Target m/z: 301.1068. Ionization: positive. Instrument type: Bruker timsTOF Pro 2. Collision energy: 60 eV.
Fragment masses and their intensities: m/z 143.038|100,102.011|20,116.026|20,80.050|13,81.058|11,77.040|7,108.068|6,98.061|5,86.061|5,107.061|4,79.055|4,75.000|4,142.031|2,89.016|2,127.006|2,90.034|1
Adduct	[M+H]+
Formula	C12H17ClN4O3
Smiles	O1CCN(C(=O)Cn2nc(C)c(Cl)c2C)C(C(N)=O)C1
